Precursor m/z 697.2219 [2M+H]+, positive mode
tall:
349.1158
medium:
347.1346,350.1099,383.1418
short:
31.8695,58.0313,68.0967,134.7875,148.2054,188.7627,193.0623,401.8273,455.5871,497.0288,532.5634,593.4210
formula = C16H20N4OS2
smiles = CC1(CNC(=O)NCc2nnc(-c3ccccc3)s2)CCCS1
instrument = Bruker timsTOF Pro 2
collision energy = 20 eV
ccs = 254.8
